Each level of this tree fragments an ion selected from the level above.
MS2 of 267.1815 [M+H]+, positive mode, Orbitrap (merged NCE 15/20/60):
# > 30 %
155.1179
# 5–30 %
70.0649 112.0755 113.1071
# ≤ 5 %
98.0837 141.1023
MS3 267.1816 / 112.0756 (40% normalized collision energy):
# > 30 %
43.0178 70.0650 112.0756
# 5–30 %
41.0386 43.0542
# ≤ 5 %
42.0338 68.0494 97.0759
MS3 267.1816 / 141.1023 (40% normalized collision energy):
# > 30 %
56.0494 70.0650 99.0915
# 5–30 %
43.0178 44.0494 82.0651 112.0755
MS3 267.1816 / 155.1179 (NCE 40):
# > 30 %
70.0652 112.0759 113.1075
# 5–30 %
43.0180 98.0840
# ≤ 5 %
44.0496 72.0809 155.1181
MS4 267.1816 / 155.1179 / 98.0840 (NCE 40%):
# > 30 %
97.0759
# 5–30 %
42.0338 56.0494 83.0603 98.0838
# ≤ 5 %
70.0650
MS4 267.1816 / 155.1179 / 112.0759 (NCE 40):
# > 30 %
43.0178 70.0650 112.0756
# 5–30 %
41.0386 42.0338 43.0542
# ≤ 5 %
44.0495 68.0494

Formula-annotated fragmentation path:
C13H23N4O2+, minus C7H13N3O gives C6H10NO+
C13H23N4O2+, minus C6H10N2O gives C7H13N2O+
C13H23N4O2+, minus C5H8N2O gives C8H15N2O+, minus C3H5O gives C5H10N2+
C13H23N4O2+, minus C5H8N2O gives C8H15N2O+, minus C2H5N gives C6H10NO+
Question: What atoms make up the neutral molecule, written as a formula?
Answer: C13H22N4O2
Question: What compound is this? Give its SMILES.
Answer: CC(=O)N1CCN(C(C)c2nc(C(C)C)no2)CC1
